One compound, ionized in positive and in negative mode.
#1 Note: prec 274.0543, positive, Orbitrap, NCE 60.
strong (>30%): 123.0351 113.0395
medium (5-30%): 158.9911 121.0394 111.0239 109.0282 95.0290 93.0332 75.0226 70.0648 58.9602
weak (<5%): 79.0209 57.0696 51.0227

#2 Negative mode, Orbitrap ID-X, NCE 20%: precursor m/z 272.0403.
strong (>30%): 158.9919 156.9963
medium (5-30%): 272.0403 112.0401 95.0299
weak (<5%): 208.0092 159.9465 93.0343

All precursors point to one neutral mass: 273.0470 from 274.0543 as [M+H]+; 273.0476 from 272.0403 as [M-H]-.
1. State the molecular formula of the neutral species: C11H12FNO4S
2. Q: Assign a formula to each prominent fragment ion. from the [M-H]- precursor, 158.9919 C6H4FO2S-; 112.0401 C5H6NO2-; 95.0299 C6H4F-
3. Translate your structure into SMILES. O=C(O)C1CCCN1S(=O)(=O)c1ccccc1F
